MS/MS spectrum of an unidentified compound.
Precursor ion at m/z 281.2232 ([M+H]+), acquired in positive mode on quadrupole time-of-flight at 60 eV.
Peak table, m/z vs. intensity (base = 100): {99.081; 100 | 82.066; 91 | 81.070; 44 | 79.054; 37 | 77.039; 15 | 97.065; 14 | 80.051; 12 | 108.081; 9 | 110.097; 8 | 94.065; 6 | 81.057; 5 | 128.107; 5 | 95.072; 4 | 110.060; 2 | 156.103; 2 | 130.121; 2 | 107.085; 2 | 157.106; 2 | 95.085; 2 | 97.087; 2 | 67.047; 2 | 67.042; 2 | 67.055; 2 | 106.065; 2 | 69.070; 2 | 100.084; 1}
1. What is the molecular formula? C16H28N2O2
2. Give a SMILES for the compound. CN(CC1CCOCC1)C(=O)NCC(C1CC1)C1CC1
